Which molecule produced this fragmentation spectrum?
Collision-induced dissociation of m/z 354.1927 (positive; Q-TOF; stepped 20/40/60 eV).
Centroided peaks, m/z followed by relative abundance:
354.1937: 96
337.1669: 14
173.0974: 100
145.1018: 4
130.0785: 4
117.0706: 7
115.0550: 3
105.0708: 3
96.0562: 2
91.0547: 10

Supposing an [M+H]+ ion, M works out to 354.1927 - 1.0073 = 353.1854 Da.
formula_candidates=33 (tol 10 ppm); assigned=C19H23N5O2; error=+0.7 ppm; rdbe=11
Annotated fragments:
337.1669 C19H21N4O2+, loss of ammonia (H3N)
173.0974 C12H13O+, loss of C7H11N5O
145.1018 C11H13+, loss of C8H11N5O2
130.0785 C10H10+, loss of C9H14N5O2
117.0706 C9H9+, loss of C10H15N5O2
115.0550 C9H7+, loss of C10H17N5O2
91.0547 C7H7+, loss of C12H17N5O2; benzyl/tropylium
Annotation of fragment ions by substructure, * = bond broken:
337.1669 *C(=O)C1Cn2c(C)nnc2CN1C(=O)c1ccc(C2CCCC2)cc1
173.0974 *C(=O)c1ccc(C2CCCC2)cc1
145.1018 *c1ccc(C2CCCC2)cc1
Solution: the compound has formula C19H23N5O2 and SMILES Cc1nnc2n1CC(C(N)=O)N(C(=O)c1ccc(C3CCCC3)cc1)C2.
